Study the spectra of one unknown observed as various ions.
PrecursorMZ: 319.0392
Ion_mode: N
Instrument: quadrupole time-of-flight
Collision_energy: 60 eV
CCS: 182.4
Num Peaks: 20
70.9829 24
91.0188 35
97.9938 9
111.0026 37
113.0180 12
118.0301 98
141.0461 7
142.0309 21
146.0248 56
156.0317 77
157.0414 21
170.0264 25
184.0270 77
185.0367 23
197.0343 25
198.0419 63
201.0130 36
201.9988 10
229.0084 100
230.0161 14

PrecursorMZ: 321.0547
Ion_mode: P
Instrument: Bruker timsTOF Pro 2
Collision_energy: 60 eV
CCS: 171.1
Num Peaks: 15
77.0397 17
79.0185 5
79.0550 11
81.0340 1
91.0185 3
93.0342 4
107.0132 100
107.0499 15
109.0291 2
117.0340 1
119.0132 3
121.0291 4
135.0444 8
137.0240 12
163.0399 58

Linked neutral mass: 320.0465 from 319.0392 as [M-H]-, 320.0474 from 321.0547 as [M+H]+
{"formula": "C14H12N2O5S", "fragments": "from the [M-H]- precursor, 229.0084 C11H5N2O2S-, 201.0130 C10H5N2OS-, 146.0248 C8H4NO2-, 118.0301 C7H4NO-, 111.0026 C4H3N2S-", "smiles": "O=C(O)c1csc(CNC(=O)c2cccc3c2OCCO3)n1"}
